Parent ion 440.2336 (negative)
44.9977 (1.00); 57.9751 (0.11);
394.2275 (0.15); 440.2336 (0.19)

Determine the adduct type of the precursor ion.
[M+HCOO]-
Formula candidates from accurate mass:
C19H33N5O2S (-0.3 ppm), C19H39ClNO3P (-0.5 ppm), C17H35FN3O4P (+1.2 ppm), C27H29N3 (-1.9 ppm); 19 CHNOPSFCl formulas within 5 ppm
Anyone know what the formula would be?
C19H33N5O2S
Which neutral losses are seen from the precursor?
CH2O2 (formic acid from the adduct) to 394.2275
2D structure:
CC(C)(C)c1nnc(CNC(=O)NCC2(N3CCOCC3)CCCCC2)s1
MS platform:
Orbitrap ID-X
Collision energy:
stepped or merged NCE 15/20/60
